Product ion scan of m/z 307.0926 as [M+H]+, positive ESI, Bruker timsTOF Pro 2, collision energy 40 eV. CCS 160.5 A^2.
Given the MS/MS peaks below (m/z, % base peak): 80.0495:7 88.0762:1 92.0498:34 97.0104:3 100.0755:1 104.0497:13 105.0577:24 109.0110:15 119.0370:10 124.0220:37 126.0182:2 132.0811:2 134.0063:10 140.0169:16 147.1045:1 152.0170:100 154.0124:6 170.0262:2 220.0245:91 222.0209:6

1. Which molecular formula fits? C12H16F2N2O3S
2. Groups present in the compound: amide, aniline nitrogen, benzene ring
3. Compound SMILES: CC(C)(CNc1ccccc1S(=O)(=O)C(F)F)C(N)=O
